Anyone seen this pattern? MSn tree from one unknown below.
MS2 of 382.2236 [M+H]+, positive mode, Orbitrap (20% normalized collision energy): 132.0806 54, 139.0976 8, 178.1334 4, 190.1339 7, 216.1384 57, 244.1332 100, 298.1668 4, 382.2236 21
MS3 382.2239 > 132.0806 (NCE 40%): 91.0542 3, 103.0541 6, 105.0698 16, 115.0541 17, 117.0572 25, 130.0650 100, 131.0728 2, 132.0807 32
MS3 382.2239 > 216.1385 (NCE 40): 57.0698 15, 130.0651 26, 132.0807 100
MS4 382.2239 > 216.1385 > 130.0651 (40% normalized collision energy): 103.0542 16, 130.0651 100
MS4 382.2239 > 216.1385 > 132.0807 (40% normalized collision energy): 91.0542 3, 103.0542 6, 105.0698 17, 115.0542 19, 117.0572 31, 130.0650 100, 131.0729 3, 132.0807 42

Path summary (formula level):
C21H28N5O2+ -(C12H18N4O2)-> C9H10N+
C21H28N5O2+ -(C7H10N4O)-> C14H18NO+ -(C5H10O)-> C9H8N+
C21H28N5O2+ -(C7H10N4O)-> C14H18NO+ -(C5H8O)-> C9H10N+
Determine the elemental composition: C21H27N5O2
Any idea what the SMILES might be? Cc1nnc2n1CCN(C(=O)C1Cc3ccccc3CN1C(=O)CC(C)C)C2
